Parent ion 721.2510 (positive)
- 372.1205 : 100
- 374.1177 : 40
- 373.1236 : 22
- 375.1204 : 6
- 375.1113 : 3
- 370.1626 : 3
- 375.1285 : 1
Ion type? [2M+Na]+
Theoretical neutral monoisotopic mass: 349.1306
Give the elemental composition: C16H20ClN5O2
Which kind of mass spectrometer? Bruker timsTOF Pro 2
CE: 60 eV
CCS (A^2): 265.9
